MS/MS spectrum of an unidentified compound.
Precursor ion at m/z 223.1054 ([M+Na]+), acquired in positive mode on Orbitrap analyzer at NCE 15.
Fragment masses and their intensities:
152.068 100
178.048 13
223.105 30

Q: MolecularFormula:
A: C9H16N2O3
Q: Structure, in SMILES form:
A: C1CCC(NC(=O)NCC)(C(=O)O)C1
